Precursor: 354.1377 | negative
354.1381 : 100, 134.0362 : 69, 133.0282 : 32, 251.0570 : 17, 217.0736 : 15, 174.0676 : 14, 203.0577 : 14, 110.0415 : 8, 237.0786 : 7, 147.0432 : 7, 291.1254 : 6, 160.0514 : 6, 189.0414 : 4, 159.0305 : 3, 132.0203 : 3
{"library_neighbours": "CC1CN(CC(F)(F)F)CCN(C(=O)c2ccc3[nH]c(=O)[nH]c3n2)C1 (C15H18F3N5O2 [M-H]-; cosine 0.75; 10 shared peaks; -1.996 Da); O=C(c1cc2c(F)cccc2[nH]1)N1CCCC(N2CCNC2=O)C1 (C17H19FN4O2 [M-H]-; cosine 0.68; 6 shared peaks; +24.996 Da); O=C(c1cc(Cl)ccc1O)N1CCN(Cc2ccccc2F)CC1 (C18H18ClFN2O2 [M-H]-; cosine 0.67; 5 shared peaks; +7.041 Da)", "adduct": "[M-H]-", "neutral_mass": "355.1445", "formula": "C18H18FN5O2", "fragments": "217.0736 C10H9N4O2-, 203.0577 C9H7N4O2-, 134.0362 C6H4N3O-", "groups": "amide, aniline nitrogen, benzene ring, pyridine, piperazine, imidazole, aryl fluoride", "name": "5-[4-(2-fluorophenyl)-3-methylpiperazine-1-carbonyl]-1H,2H,3H-imidazo[4,5-b]pyridin-2-one", "smiles": "CC1CN(C(=O)c2ccc3[nH]c(=O)[nH]c3n2)CCN1c1ccccc1F", "instrument": "Bruker timsTOF Pro 2", "collision_energy": "40 eV", "ccs": "190.2"}
